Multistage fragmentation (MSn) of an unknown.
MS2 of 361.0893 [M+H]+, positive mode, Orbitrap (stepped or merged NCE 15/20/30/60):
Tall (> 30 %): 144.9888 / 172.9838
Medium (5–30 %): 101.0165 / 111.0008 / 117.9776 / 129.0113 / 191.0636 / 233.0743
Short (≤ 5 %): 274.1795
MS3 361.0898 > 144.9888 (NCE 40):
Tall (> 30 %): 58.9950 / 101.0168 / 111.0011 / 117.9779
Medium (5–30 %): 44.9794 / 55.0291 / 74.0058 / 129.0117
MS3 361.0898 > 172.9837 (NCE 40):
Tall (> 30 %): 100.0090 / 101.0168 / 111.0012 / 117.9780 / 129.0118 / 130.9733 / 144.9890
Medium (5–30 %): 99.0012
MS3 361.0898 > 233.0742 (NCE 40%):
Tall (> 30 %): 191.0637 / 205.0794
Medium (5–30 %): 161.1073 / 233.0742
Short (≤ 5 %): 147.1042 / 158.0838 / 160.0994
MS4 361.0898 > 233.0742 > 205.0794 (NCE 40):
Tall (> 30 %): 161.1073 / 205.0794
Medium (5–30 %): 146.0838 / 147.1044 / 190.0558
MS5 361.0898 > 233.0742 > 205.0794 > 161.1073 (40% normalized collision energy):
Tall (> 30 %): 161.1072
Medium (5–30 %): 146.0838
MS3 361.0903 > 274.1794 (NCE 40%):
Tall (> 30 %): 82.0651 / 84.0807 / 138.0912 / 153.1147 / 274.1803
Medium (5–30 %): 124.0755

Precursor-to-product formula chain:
C15H17N6OS2+ -(C11H12N4O)-> C4H5N2S2+
C15H17N6OS2+ -(C10H12N4)-> C5H5N2OS2+
{"formula": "C15H16N6OS2", "class": "Azoles / Tetrazoles", "smiles": "Cc1cc(C)c(-n2nnnc2SCC(=O)Nc2nccs2)c(C)c1"}
